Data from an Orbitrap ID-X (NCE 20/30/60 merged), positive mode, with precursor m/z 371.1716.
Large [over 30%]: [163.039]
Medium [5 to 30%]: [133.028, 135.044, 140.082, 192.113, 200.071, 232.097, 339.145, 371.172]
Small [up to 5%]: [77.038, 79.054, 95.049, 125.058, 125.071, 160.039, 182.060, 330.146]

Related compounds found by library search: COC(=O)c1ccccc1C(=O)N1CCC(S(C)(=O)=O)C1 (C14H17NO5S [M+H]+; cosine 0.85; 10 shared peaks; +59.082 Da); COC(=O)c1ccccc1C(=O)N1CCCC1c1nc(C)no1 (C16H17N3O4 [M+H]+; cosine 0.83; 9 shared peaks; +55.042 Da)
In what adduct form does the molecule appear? [M+H]+
Deduce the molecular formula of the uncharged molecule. C19H22N4O4
What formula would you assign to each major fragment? 339.145 C18H19N4O3+; 232.097 C13H14NO3+; 200.071 C12H10NO2+; 192.113 C10H14N3O+; 163.039 C9H7O3+; 140.082 C6H10N3O+; 135.044 C8H7O2+; 133.028 C8H5O2+
Give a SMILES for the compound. COC(=O)c1ccccc1C(=O)N1CCC(Oc2ccc(N(C)C)nn2)C1
